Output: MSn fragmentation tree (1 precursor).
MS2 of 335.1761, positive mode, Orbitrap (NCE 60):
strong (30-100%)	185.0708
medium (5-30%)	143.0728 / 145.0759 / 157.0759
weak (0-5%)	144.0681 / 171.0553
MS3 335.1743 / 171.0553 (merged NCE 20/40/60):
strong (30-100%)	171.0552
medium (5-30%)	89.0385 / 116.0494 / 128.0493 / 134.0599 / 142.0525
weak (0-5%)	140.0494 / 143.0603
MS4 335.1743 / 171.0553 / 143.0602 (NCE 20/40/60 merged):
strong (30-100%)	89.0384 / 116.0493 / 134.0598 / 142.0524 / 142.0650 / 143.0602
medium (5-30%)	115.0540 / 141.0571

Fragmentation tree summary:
C21H23N2O2+, minus C11H16O gives C10H7N2O+, minus CO gives C9H7N2+
adduct	[M+H]+
formula	C21H22N2O2
smiles	CC(C)(C)c1ccc(OCC(=O)Nc2cccc3ncccc23)cc1
name	2-(4-tert-butylphenoxy)-N-(5-quinolinyl)acetamide
